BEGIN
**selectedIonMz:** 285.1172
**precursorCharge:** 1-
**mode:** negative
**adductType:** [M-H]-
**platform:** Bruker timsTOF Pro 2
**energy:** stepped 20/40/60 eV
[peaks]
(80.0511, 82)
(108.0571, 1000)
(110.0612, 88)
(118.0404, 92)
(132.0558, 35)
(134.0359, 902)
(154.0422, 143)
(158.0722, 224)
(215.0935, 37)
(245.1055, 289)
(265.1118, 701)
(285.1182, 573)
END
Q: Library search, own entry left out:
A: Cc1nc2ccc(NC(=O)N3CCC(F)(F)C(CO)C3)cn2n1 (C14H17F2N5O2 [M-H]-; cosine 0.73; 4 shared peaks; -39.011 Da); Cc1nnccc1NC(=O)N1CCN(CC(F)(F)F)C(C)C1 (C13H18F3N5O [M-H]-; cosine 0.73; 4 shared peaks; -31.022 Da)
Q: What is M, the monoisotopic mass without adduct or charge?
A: 286.1241
Q: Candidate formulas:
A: C12H16F2N4O2 (+1.2 ppm), C16H24Cl2 (-3.6 ppm), C7H17ClF2N8 (+4.2 ppm); 28 CHNOPSFCl formulas within 10 ppm
Q: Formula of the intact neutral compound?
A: C12H16F2N4O2
Q: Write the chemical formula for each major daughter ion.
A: 265.1118 C12H14FN4O2-, 245.1055 C12H13N4O2-, 215.0935 C11H11N4O-, 134.0359 C6H4N3O-, 118.0404 C6H4N3-, 110.0612 C6H8NO-, 108.0571 C5H6N3-, 80.0511 C5H6N-
Q: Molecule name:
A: 3-(2,2-difluoroethyl)-N-(3-methylpyridazin-4-yl)morpholine-4-carboxamide
Q: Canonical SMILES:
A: O=C(Nc1ccnnc1C)N1CCOCC1CC(F)F
